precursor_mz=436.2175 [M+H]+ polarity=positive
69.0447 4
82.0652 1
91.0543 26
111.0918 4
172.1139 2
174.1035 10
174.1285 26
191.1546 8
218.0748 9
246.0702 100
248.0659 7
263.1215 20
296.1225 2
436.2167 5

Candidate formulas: C13H32ClF2N9OS (-1.1 ppm), C24H29N5OS (+2.2 ppm), C22H31FN3O3P (+3.5 ppm), C15H28F2N9O2P (+7.0 ppm); 122 CHNOPSFCl formulas within 10 ppm. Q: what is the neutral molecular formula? C24H29N5OS. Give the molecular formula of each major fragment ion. 246.0702 C12H12N3OS+, 174.1285 C12H16N+, 91.0543 C7H7+. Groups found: amide, tertiary amine, thioether, benzene ring, piperidine. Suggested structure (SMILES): Cc1ccc(-n2c(C)nnc2SCC(=O)NC2CCN(Cc3ccccc3)CC2)cc1. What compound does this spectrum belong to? N-(1-benzylpiperidin-4-yl)-2-{[5-methyl-4-(4-methylphenyl)-4H-1,2,4-triazol-3-yl]sulfanyl}acetamide. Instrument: Bruker timsTOF Pro 2. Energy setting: 40 eV. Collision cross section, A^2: 206.5.
